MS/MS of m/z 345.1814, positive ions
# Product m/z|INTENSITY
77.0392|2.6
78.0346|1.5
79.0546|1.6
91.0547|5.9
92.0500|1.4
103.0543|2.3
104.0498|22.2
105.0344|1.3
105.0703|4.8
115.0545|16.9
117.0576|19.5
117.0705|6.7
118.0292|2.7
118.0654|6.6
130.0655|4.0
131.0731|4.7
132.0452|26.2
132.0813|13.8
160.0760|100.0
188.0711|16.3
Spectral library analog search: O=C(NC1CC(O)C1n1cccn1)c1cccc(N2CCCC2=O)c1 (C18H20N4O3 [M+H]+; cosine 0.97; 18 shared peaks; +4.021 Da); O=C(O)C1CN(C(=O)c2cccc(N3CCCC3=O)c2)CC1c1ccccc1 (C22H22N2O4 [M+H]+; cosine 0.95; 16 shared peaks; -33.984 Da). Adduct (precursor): [M+H]+. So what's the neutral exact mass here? 344.1736. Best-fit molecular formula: C19H24N2O4. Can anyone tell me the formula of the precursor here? C19H25N2O4+. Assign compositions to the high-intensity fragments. 160.0760 C10H10NO+; 132.0452 C8H6NO+; 104.0498 C7H6N+. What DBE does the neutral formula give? 9. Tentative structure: CCOC(=O)C1CCCN(C(=O)c2cccc(N3CCCC3=O)c2)C1. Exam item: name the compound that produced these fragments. ethyl 1-[3-(2-oxopyrrolidin-1-yl)benzoyl]piperidine-3-carboxylate. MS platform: Bruker timsTOF Pro 2. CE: 60 eV. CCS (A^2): 182.4.
